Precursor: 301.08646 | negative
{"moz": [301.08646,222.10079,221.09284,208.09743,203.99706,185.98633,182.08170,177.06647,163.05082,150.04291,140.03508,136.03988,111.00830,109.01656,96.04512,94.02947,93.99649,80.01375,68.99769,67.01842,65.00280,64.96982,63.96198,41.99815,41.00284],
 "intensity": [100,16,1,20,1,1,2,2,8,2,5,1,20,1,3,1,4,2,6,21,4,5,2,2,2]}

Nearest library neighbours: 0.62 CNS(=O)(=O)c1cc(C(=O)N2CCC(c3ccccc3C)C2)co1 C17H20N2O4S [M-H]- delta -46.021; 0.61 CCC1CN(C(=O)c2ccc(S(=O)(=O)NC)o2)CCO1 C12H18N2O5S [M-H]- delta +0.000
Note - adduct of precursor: [M-H]-
State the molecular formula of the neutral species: C12H18N2O5S
Which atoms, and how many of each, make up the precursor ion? C12H17N2O5S-
Which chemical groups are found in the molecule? amide; sulfonamide; morpholine; furan
Predicted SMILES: CCC1COCCN1C(=O)c1coc(S(=O)(=O)NC)c1
MS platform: Orbitrap ID-X
CE: stepped or merged NCE 20/30/60
